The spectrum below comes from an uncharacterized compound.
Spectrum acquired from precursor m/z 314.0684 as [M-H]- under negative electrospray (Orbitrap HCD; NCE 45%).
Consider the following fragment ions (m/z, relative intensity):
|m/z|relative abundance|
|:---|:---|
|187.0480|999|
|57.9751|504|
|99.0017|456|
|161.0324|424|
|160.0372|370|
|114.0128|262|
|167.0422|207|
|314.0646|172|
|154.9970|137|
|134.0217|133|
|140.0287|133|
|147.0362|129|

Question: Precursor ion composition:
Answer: C12H11F3N5S-
Question: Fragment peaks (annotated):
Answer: 187.0480 C8H6F3N2-; 161.0324 C6H4F3N2-; 99.0017 C3H3N2S-
Question: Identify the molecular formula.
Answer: C12H12F3N5S
Question: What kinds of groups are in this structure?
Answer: pyridine, trifluoromethyl
Question: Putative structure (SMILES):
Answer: Cc1nnc(N2CC(Nc3ccc(C(F)(F)F)cn3)C2)s1
